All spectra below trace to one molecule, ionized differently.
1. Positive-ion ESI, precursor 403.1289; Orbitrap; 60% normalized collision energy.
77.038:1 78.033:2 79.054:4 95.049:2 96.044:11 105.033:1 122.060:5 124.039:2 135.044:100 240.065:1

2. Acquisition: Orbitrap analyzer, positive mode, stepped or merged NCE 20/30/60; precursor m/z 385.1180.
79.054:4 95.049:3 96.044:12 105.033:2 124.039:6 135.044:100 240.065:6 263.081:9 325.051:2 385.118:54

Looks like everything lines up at 402.1216 from 403.1289 as [M+H]+; 402.1213 from 385.1180 as [M+H-H2O]+ neutral.
1. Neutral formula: C23H18N2O5
2. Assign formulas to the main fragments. from the [M+H]+ precursor, 135.044 C8H7O2+; 122.060 C7H8NO+; 79.054 C6H7+
3. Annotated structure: O=C(CC1(O)C(=O)N(Cc2ccc3c(c2)OCO3)c2ccccc21)c1ccccn1
